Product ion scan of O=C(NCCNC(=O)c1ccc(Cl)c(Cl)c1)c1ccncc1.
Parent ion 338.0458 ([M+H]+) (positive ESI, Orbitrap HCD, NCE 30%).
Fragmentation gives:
106.0286 = 5 C6H4NO+, 123.0551 = 3 C6H7N2O+, 148.0867 = 17 C8H10N3+, 149.0708 = 21 C8H9N2O+, 172.9554 = 100 C7H3Cl2O+, 215.0136 = 9 C9H9Cl2N2+, 215.9977 = 19 C9H8Cl2NO+, 338.0453 = 17 C15H14Cl2N3O2+
